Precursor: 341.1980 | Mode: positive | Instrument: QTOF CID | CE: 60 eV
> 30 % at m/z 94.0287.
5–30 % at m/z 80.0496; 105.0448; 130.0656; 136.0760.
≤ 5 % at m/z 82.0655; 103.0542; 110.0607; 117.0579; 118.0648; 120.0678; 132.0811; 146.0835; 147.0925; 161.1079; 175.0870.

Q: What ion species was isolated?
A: [M+H]+
Q: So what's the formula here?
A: C19H24N4O2
Q: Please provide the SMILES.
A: CC(C)n1cccc1C(=O)NCC1CC(=O)N(C)C1c1ccncc1
